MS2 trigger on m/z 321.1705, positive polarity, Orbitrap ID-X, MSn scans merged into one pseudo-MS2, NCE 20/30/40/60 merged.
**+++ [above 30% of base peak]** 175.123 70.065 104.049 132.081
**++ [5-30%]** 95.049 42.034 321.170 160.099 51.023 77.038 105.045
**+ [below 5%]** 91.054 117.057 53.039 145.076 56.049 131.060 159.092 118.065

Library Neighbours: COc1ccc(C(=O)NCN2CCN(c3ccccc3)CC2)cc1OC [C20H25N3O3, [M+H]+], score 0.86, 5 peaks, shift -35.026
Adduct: [M+H]+
Formula: C19H20N4O
Fragments: 175.123 C11H15N2+, 160.099 C10H12N2+, 132.081 C9H10N+, 104.049 C7H6N+, 77.038 C6H5+, 70.065 C4H8N+, 51.023 C4H3+, 42.034 C2H4N+
Diagnostic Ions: 77.038 = phenyl
Smiles: c1ccc(N2CCN(Cc3nnc(-c4ccccc4)o3)CC2)cc1
